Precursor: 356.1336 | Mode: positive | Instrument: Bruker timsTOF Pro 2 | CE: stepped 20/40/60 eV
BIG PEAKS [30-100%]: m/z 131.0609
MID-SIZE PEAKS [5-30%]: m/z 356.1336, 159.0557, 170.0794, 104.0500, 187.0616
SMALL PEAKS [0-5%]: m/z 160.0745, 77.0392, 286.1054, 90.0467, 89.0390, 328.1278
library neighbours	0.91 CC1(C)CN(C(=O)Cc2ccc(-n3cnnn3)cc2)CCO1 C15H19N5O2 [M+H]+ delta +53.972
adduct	[M+H]+
candidate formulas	C10H22N5O7P (+1.8 ppm), C15H16F3N5O2 (+2.0 ppm), C17H19F2NO5 (+9.0 ppm); 74 CHNOPSFCl formulas within 10 ppm
formula	C15H16F3N5O2
smiles	CC1C(C(F)(F)F)OCCN1C(=O)Cc1ccc(-n2cnnn2)cc1
